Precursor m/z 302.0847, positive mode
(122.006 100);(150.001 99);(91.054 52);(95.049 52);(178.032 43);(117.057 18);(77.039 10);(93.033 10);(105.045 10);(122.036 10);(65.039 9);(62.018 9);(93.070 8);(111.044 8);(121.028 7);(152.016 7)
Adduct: [M+H]+
Candidate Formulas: C7H17FN5O3PS (+0.2 ppm), C8H17ClFN5O2S (-0.4 ppm), C16H15NO3S (+0.5 ppm), C9H15N7OS2 (-1.7 ppm), C10H21Cl2N3OS (-2.7 ppm); 23 CHNOPSFCl formulas within 5 ppm
Formula: C16H15NO3S
Diagnostic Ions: 77.039 = phenyl
Name: 2-(2-benzoxazol-2-ylthioethoxy)-1-methoxybenzene
Smiles: COc1ccccc1OCCSc1nc2ccccc2o1
Instrument: Orbitrap ID-X
Collision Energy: 60% (normalized)
